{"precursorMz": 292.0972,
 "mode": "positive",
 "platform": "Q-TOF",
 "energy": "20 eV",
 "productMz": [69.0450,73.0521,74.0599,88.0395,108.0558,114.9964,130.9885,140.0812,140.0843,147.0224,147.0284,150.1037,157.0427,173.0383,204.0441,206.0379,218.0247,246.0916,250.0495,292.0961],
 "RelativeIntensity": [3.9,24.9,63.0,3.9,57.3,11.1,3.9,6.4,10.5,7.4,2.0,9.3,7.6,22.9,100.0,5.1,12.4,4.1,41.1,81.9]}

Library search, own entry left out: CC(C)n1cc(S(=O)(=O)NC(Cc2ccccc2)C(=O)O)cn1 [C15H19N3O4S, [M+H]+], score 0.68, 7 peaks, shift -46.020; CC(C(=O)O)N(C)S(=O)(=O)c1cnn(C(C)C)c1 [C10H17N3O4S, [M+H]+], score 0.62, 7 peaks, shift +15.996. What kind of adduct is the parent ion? [M+H]+. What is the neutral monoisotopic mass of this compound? 291.0889. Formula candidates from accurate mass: C7H18FN3O6S (-0.4 ppm), C10H14F5NO3 (+1.9 ppm), C10H17N3O5S (+3.5 ppm), C13H14ClN5O (+4.2 ppm), C8H19F2N3O2S2 (+4.3 ppm); 39 CHNOPSFCl formulas within 10 ppm. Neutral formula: C10H17N3O5S. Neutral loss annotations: C3H6 (propene) to 250.0495. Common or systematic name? 3-methoxy-2-[1-(propan-2-yl)-1H-pyrazole-4-sulfonamido]propanoic acid. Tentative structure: COCC(NS(=O)(=O)c1cnn(C(C)C)c1)C(=O)O.
